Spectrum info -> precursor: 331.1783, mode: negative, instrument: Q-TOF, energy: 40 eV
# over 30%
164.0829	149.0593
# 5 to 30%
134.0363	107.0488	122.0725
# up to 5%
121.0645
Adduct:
[M-H]-
What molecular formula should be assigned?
C17H24N4O3
How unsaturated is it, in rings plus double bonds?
8
Structure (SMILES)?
C12CCOC1CCCC2NC(=O)Nc1ccc(N(C)C(C)=O)nc1
